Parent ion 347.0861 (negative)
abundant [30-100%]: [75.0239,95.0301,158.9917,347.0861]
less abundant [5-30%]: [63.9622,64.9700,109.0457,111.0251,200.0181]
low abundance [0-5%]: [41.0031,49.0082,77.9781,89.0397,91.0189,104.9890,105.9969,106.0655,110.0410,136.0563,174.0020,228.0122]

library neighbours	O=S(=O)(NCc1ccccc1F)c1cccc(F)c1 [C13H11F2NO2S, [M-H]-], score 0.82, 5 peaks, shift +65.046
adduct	[M-H]-
formula	C17H17FN2O3S
fragments	158.9917 C6H4FO2S-, 95.0301 C6H4F-, 77.9781 CH2O2S-, 75.0239 C6H3-, 64.9700 HO2S-, 63.9622 O2S-
smiles	c1cc(C)ccc1N1CCC(NS(=O)(=O)c2cccc(F)c2)C1=O
name	3-FLUORO-N-[1-(4-METHYLPHENYL)-2-OXOPYRROLIDIN-3-YL]BENZENE-1-SULFONAMIDE
instrument	Orbitrap ID-X, MSn scans merged into one pseudo-MS2
collision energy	NCE 20/40/45/60 merged
